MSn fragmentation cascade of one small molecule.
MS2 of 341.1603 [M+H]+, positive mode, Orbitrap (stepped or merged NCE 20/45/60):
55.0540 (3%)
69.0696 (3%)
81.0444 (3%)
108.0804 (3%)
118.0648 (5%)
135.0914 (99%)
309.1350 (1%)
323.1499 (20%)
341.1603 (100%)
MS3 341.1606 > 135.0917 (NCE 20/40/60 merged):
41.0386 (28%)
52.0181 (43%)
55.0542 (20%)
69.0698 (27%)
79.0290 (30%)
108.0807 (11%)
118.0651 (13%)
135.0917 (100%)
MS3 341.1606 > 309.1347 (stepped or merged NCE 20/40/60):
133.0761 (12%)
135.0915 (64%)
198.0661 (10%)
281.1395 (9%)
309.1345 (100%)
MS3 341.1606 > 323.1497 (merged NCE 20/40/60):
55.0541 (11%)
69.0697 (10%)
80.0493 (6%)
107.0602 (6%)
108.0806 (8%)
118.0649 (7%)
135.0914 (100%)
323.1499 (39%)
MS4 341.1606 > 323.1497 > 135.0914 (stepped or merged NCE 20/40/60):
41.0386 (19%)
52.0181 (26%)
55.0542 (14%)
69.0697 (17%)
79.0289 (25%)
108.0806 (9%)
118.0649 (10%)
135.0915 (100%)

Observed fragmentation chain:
C18H21N4O3+ -(CH4O)-> C17H17N4O2+
C18H21N4O3+ -(H2O)-> C18H19N4O2+
Question: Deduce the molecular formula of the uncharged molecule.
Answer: C18H20N4O3
Question: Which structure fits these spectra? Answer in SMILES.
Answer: O=C(Nc1ccc(C(=O)OC)cc1)c1cc(N2CCCCC2)ncn1
